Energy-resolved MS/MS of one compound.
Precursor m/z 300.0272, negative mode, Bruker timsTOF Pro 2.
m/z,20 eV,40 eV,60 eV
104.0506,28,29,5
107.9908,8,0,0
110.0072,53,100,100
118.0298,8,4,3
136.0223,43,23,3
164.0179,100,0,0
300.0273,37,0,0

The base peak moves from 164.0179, C8H6NOS-, at the lowest energy to 110.0072, C5H4NS-, at the highest.
Adduct	[M-H]-
Formula	C14H11N3OS2
Smiles	N#Cc1ccsc1N1CCC(Sc2ccncc2)C1=O
